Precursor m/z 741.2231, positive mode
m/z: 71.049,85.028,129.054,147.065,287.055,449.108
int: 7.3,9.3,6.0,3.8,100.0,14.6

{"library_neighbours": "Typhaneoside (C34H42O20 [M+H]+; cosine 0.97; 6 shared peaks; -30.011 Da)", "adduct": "[M+H]+", "neutral_mass": "740.2164", "formula": "C33H40O19", "precursor_ion": "C33H41O19+", "rdbe": "14", "class": "Flavonoid glycosides", "name": "Clitorin", "smiles": "CC1OC(OCC2OC(Oc3c(-c4ccc(O)cc4)oc4cc(O)cc(O)c4c3=O)C(OC3OC(C)C(O)C(O)C3O)C(O)C2O)C(O)C(O)C1O", "reported_from": "Lysimachia nummularia, Lysimachia fortunei, Lysimachia christinae and 11 more", "instrument": "Orbitrap ID-X", "collision_energy": "stepped or merged NCE 15/20/60"}
